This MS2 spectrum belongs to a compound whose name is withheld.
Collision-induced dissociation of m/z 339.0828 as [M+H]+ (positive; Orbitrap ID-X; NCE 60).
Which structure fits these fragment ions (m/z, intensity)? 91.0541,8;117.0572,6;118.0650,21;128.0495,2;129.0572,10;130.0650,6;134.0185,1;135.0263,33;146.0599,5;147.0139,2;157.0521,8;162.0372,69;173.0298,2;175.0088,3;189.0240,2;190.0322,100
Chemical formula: C15H18N2O3S2
Structure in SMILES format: Cc1ccc(-c2c[nH]cc2C(=O)N2CCC(S(C)(=O)=O)C2)s1
